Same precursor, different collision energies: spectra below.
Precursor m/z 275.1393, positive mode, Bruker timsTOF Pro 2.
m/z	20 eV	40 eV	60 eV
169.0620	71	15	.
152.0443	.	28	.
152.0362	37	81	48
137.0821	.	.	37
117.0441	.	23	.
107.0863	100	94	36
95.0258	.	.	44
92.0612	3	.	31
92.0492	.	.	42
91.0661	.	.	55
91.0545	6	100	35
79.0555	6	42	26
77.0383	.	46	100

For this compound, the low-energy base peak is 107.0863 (C8H11+) and the high-energy base peak is 77.0383 (C6H5+).
Precursor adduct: [M+H-NH3]+. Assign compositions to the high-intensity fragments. 169.0620 C7H9N2O3+, 117.0441 C7H5N2+, 107.0863 C8H11+, 92.0612 C7H8+, 92.0492 C6H6N+, 91.0545 C7H7+, 79.0555 C6H7+, 77.0383 C6H5+. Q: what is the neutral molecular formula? C15H21N3O3. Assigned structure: COc1cc(=O)[nH]cc1C(=O)NC1CCC2(CC1)CC2N. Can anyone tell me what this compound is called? N-{1-aminospiro[2.5]octan-6-yl}-4-methoxy-6-oxo-1,6-dihydropyridine-3-carboxamide.
